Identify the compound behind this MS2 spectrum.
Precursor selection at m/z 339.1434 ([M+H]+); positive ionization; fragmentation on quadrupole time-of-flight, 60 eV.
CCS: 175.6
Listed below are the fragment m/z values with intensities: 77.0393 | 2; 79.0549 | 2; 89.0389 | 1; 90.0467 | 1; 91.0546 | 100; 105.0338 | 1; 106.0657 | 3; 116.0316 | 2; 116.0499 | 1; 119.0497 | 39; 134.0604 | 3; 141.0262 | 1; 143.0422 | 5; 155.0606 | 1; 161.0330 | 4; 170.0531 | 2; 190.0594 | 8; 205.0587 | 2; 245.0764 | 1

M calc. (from [M+H]+): 339.1434 - 1.0073 = 338.1361 Da
Searched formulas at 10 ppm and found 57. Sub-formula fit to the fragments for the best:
C11H15FN10O2 -0.7 ppm, 100%
C16H17F3N4O +2.0 ppm, 100%
C12H19N8O2P -2.2 ppm, 100%
C14H14N10O +2.7 ppm, 100%
C9H14F4N10 +6.6 ppm, 100%
Both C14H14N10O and C16H17F3N4O rationalize the MS/MS pattern to the same extent, and the correct formula is C16H17F3N4O (+2.0 ppm, RDBE 9).
Given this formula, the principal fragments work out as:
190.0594 C7H7F3N3+, loss of C9H11NO
161.0330 C6H4F3N2+, loss of C10H14N2O
134.0604 C8H8NO+, loss of C8H10F3N3
119.0497 C8H7O+, loss of C8H11F3N4
91.0546 C7H7+, loss of C9H11F3N4O; benzyl/tropylium
Interpreted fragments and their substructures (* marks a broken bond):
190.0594 *CNc1nc(C)cc(C(F)(F)F)n1
161.0330 *c1nc(C)cc(C(F)(F)F)n1
119.0497 *Cc1cccc(C(*)=O)c1
91.0546 *Cc1cccc(*)c1
Taken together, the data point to CCNC(=O)c1cccc(CNc2nc(C)cc(C(F)(F)F)n2)c1 (C16H17F3N4O).
